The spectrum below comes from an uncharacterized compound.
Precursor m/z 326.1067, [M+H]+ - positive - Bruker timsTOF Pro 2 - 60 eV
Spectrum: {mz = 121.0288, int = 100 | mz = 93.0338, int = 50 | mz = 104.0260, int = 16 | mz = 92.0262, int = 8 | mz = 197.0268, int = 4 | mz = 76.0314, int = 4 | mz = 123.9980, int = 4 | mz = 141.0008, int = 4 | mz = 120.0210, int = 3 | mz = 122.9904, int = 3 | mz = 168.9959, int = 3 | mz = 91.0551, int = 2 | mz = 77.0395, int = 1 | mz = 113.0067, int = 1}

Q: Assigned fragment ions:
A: 121.0288 C7H5O2+; 104.0260 C7H4O+; 93.0338 C6H5O+
Q: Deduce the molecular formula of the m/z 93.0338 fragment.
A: C6H5O+
Q: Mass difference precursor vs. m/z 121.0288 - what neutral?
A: C8H15NO3S
Q: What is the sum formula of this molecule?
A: C15H19NO5S
Q: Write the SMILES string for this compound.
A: CCS(=O)(=O)c1ccc(C(=O)N2CCCC(C(=O)O)C2)cc1
